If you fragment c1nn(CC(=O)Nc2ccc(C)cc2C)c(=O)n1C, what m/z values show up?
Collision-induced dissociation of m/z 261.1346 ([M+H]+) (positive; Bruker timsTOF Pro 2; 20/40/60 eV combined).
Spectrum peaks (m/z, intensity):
112.0513: 100 (C4H6N3O+), 122.0979: 3 (C8H12N+), 134.0975: 6 (C9H12N+), 140.0462: 6 (C5H6N3O2+), 243.1249: 11 (C13H15N4O+), 261.1345: 5 (C13H17N4O2+)
CCS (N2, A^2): 158.9
